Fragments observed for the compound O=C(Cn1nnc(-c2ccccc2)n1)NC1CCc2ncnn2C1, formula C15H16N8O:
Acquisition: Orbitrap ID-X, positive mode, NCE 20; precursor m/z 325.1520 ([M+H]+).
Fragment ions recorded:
major: 122.071, 297.146. moderate: 149.082, 163.098, 165.077, 194.104. minor: 167.093, 176.093.
